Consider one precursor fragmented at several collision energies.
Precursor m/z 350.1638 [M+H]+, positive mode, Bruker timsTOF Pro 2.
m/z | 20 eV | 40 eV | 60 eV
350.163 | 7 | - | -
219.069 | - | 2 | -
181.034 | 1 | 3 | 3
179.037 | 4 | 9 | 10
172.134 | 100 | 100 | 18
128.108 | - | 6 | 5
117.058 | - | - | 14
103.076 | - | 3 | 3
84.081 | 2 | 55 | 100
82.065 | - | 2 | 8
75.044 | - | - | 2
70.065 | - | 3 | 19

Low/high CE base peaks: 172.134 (C9H18NO2+) / 84.081 (C5H10N+).
{"fragments": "172.134 C9H18NO2+; 84.081 C5H10N+; 70.065 C4H8N+", "formula": "C18H24ClN3O2", "smiles": "CCOCC(O)CN1CCCC1c1nc(-c2ccc(Cl)cc2)c[nH]1"}
